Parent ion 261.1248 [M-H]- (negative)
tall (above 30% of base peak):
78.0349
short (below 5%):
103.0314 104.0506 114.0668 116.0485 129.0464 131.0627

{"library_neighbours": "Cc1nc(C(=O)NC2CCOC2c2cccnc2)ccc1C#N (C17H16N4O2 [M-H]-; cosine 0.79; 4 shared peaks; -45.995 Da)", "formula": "C14H18N2O3", "precursor_ion": "C14H17N2O3-", "fragments": "131.0627 C8H7N2-; 129.0464 C8H5N2-; 103.0314 C6H3N2-; 78.0349 C5H4N-", "smiles": "CCc1cccnc1C(=O)N1CC(C)C(C(=O)O)C1", "name": "rac-(3R,4R)-1-(3-ethylpyridine-2-carbonyl)-4-methylpyrrolidine-3-carboxylic acid", "instrument": "Bruker timsTOF Pro 2", "collision_energy": "60 eV", "ccs": "165.5"}
